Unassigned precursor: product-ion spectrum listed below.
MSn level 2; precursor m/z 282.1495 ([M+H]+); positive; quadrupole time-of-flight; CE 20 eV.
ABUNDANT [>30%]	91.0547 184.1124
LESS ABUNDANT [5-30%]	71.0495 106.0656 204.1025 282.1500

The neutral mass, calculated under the [M+H]+ assumption, is 282.1495 - 1.0073 = 281.1422 Da.
Candidate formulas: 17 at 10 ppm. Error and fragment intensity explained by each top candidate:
C9H21FN5O2P +1.9 ppm, 63%
C18H19NO2 +2.3 ppm, 100%
C8H17F2N7O2 +3.7 ppm, 63%
C11H16FN7O +7.8 ppm, 97%
C18H19NO2 accounts for the largest share of fragment intensity and is selected (+2.3 ppm, RDBE 10).
Product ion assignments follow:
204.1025 C12H14NO2+, loss of benzene (C6H6)
184.1124 C13H14N+, loss of C5H6O2
106.0656 C7H8N+, loss of C11H12O2
91.0547 C7H7+, loss of C11H13NO2; benzyl/tropylium
71.0495 C4H7O+, loss of C14H13NO
Substructures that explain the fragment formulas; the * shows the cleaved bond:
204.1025 *Cc1ccccc1NC(=O)C1CCCO1
184.1124 *Nc1ccccc1Cc1ccccc1
106.0656 *Cc1ccccc1N*
91.0547 *Cc1ccccc1
So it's O=C(Nc1ccccc1Cc1ccccc1)C1CCCO1, which fits C18H19NO2.
